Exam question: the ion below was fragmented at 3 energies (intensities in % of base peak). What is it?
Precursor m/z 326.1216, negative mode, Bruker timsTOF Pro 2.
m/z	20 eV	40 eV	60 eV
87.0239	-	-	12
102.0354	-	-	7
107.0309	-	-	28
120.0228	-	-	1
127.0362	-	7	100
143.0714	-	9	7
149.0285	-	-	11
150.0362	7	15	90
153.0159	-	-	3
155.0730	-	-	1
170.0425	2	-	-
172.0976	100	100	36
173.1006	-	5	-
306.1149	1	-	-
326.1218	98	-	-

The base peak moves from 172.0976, C8H14NO3-, at the lowest energy to 127.0362, C7H5F2-, at the highest.
- In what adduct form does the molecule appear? [M-H]-
- Annotate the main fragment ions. 172.0976 C8H14NO3-; 150.0362 C8H5FNO-; 149.0285 C8H4FNO-; 127.0362 C7H5F2-; 87.0239 C7H3-
- What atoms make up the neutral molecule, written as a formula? C16H19F2NO4
- 2D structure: O=C(Cc1ccc(F)cc1F)NCC(C(=O)O)C1CCOCC1
